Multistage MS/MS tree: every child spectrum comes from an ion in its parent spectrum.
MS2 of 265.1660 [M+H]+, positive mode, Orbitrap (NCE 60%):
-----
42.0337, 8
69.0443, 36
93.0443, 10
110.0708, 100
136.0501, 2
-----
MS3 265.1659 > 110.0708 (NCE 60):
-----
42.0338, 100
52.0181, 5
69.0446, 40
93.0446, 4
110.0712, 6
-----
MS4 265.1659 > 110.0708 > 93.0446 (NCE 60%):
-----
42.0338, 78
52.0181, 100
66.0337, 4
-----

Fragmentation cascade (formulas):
C13H21N4O2+ -(C8H13NO2)-> C5H8N3+ -(H3N)-> C5H5N2+
Q: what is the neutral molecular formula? C13H20N4O2
What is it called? 3-(2-methylpyrimidin-4-yl)-1-[1-(oxan-4-yl)ethyl]urea
Proposed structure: Cc1nccc(NC(=O)NC(C)C2CCOCC2)n1
